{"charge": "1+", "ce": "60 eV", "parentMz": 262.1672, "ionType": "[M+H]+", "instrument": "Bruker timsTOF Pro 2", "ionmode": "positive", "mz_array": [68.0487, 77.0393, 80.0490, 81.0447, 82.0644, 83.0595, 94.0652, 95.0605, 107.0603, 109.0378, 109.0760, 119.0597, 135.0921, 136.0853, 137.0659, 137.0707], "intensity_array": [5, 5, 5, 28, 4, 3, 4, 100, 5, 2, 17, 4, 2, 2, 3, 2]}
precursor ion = C13H20N5O+
formula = C13H19N5O
rdbe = 7
groups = secondary amine, pyrazole
smiles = Cn1cc(C2OCCCC2NCc2cc[nH]n2)cn1
